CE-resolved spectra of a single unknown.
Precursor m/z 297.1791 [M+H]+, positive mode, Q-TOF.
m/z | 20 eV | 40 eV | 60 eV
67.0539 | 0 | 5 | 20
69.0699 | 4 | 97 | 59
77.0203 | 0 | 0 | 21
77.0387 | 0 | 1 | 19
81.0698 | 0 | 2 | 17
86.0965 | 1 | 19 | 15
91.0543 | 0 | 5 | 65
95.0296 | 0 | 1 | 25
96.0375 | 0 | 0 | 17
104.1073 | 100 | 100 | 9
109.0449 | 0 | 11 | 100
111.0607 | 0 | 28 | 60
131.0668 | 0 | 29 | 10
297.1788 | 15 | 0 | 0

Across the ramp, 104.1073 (C5H14NO+) is the base peak at the low end and 109.0449 (C7H6F+) at the high end.
- What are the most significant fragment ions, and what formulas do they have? 131.0668 C7H9F2+; 111.0607 C7H8F+; 109.0449 C7H6F+; 104.1073 C5H14NO+; 86.0965 C5H12N+; 81.0698 C6H9+; 77.0387 C6H5+; 77.0203 C3H3F2+
- What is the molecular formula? C13H23F3N2O2
- Molecular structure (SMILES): CC(C)C(CO)NC(=O)NC(C1CCCC1)C(F)(F)F
